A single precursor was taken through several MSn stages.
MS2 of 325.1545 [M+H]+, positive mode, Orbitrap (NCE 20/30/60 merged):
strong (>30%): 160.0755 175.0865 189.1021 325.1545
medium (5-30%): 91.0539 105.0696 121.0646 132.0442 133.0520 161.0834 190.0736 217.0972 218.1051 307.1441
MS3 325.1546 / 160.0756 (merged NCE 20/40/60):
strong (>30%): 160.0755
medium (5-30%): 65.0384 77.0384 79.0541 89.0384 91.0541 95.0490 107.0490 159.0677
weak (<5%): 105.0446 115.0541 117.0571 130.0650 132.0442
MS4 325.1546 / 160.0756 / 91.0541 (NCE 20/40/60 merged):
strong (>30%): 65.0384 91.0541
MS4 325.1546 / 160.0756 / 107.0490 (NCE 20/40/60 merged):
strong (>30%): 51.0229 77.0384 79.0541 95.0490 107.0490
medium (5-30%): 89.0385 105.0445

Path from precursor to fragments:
C19H21N2O3+, minus C9H11NO2 gives C10H10NO+, minus C3H3NO gives C7H7+
C19H21N2O3+, minus C9H11NO2 gives C10H10NO+, minus C3H3N gives C7H7O+
Question: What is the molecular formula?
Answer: C19H20N2O3
Question: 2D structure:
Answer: Cc1ccc(OCC(=O)NN=C2CCOc3c(C)cccc32)cc1
Question: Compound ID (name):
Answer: N'-(8-methyl-2,3-dihydro-4H-chromen-4-ylidene)-2-(4-methylphenoxy)acetohydrazide
